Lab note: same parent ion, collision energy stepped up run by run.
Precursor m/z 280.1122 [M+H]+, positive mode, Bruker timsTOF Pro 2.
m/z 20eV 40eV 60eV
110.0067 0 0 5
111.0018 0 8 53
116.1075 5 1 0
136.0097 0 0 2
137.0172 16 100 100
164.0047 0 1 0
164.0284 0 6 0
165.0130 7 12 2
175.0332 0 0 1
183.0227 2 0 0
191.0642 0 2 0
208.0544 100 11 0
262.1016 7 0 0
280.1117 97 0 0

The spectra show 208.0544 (C9H10N3OS+) as the strongest signal at low energy, with 137.0172 (C6H5N2S+) taking its place at high energy.
formula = C13H17N3O2S
smiles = CC1(C)COCCN1C(=O)Cc1cn2ccsc2n1
